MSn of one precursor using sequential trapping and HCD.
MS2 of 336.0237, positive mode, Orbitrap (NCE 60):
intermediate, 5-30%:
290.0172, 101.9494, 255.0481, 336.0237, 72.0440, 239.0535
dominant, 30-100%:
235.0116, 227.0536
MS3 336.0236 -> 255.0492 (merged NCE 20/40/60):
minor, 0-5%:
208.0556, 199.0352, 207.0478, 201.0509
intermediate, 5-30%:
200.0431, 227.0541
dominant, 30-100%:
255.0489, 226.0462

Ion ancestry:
C16H9ClF2NO3+ -(CH2ClO2)-> C15H7F2NO+
What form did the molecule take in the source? [M+H]+
Formula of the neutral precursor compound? C16H8ClF2NO3
What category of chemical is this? Quinolines and derivatives / Phenylquinolines
SMILES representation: O=C(O)c1cn(-c2ccc(F)cc2)c2cc(Cl)c(F)cc2c1=O
